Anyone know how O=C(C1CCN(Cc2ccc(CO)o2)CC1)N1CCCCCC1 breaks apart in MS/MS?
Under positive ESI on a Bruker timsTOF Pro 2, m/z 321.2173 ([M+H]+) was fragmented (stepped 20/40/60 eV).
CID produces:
large (>30%)	321.218, 111.045, 303.207, 83.050, 211.181
medium (5-30%)	100.113, 112.077, 222.113, 204.103, 84.081
small (<5%)	176.108, 194.155
